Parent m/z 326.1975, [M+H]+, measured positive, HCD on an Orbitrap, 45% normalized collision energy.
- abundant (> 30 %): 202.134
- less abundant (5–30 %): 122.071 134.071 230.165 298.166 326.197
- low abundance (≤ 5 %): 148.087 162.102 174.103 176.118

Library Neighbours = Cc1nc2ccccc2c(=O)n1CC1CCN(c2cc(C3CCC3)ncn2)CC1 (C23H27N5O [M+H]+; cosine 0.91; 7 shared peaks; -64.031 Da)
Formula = C18H23N5O
Precursor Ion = C18H24N5O+
Smiles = C(Oc1cnccn1)C1CCN(c2cc(C3CCC3)ncn2)CC1
Name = 4-cyclobutyl-6-{4-[(pyrazin-2-yloxy)methyl]piperidin-1-yl}pyrimidine
